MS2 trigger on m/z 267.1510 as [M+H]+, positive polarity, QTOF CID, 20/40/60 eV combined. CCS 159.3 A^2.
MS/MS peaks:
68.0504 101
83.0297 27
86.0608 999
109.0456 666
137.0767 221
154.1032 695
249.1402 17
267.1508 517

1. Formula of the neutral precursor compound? C14H19FN2O2
2. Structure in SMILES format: c1cccc(CC(C)NC(=O)C2CC(O)CN2)c1F
